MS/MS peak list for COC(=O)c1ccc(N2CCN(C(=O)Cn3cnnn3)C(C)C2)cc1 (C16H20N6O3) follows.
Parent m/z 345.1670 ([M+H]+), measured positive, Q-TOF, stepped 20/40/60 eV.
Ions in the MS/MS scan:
117.0589 4 C8H7N+
130.0671 4 C9H8N+
132.0446 4 C8H6NO+
135.0451 5 C8H7O2+
146.0613 4 C9H8NO+
162.0554 7 C9H8NO2+
174.1161 6 C11H14N2+
203.1190 10 C12H15N2O+
218.1056 9
218.1170 4 C13H16NO2+
285.1344 100
313.1414 23 C15H17N6O2+
CCS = 181.9
